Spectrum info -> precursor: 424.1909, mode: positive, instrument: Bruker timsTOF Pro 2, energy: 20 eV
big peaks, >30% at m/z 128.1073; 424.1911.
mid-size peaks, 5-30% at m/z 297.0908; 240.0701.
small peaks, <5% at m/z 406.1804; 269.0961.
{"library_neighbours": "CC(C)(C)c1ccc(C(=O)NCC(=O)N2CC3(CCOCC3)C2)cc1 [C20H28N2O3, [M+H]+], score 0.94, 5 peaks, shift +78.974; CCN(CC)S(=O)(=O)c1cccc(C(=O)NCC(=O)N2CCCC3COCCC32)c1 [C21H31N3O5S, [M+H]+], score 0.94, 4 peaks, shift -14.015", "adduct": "[M+H]+", "formula": "C20H29N3O5S", "fragments": "297.0908 C13H17N2O4S+; 240.0701 C11H14NO3S+; 128.1073 C7H14NO+", "smiles": "CCN(CC)S(=O)(=O)c1cccc(C(=O)NCC(=O)N2C3CCC2CC(O)C3)c1"}
